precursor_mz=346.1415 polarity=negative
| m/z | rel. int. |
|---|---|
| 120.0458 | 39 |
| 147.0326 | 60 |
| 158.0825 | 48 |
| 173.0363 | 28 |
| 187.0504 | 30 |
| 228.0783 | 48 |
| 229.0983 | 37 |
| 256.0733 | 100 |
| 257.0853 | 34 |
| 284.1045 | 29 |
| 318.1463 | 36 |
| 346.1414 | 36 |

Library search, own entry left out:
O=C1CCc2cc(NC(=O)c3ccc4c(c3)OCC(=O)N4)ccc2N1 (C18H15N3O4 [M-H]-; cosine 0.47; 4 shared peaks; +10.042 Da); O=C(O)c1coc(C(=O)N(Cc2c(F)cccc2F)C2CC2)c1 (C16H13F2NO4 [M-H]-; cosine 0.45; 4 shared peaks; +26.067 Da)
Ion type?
[M-H]-
What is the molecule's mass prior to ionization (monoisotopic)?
347.1481
Neutral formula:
C17H21N3O5
Ion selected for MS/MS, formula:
C17H20N3O5-
Present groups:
amide, lactam, methoxy, benzene ring, pyrrolidine
Inferred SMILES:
CNC(=O)C1(COC)CCCN1C(=O)c1ccc2c(c1)OCC(=O)N2
MS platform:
Bruker timsTOF Pro 2
Which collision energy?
40 eV
Collision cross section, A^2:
189.2
